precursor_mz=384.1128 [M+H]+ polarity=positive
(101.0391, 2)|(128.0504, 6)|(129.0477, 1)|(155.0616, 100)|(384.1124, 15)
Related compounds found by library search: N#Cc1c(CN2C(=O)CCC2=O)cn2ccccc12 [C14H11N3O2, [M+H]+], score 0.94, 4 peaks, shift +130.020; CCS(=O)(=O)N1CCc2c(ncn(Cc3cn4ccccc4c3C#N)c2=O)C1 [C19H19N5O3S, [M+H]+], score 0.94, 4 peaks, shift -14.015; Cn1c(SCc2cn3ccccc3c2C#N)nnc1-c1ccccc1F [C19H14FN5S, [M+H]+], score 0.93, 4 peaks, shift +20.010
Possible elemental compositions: C18H17N5O3S (+0.8 ppm), C12H25ClF3N3OS2 (-6.4 ppm), C8H18ClF4N9S (+6.4 ppm), C13H20F6NO3P (-7.8 ppm); 138 CHNOPSFCl formulas within 10 ppm
Which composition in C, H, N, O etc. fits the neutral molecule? C18H17N5O3S
Any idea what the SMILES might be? S(C)(=O)(=O)N1CCc2c(ncn(Cc3cn4ccccc4c3C#N)c2=O)C1
Instrument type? Bruker timsTOF Pro 2
CE: stepped 20/40/60 eV
CCS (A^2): 190.2
